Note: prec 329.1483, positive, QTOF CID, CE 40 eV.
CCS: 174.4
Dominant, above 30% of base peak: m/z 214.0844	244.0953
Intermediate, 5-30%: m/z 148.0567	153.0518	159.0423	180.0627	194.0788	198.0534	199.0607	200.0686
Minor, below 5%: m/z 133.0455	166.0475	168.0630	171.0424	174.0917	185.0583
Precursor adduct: [M+H]+. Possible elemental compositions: C13H29ClN2OS2 (+0.1 ppm), C18H23ClF2O (+1.4 ppm), C16H19F3N2O2 (+3.5 ppm), C11H20N8O2S (-6.0 ppm), C11H20ClF3N6 (+6.1 ppm); 49 CHNOPSFCl formulas within 10 ppm. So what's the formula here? C16H19F3N2O2. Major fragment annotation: 244.0953 C12H13F3NO+; 214.0844 C11H11F3N+; 200.0686 C10H9F3N+. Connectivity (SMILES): C=CCNC(=O)CN1CCOC(c2ccccc2C(F)(F)F)C1.
